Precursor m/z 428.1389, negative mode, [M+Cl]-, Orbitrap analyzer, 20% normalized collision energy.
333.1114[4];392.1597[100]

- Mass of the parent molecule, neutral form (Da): 393.1689
- Which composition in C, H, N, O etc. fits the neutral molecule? C22H23N3O4
- Which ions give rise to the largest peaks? 392.1597 C22H22N3O4-
- Determine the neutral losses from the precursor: ClH (hydrogen chloride) to 392.1597
- What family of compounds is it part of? Diazanaphthalenes / Benzodiazines
- Identity: Erlotinib
- Report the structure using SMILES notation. c1(Nc2ncnc3cc(OCCOC)c(OCCOC)cc23)cccc(C#C)c1
